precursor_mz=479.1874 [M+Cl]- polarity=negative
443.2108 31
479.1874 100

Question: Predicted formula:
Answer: C23H32N4O3S
Question: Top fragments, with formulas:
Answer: 443.2108 C23H31N4O3S-
Question: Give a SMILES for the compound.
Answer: Cc1ncsc1-c1ccc(C(C)NC(=O)C2CC(O)CN2C(=O)C(N)C(C)(C)C)cc1
Question: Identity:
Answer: E3 ligase Ligand 1A
Question: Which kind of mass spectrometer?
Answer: Orbitrap ID-X
Question: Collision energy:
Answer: NCE 15/20/60 merged
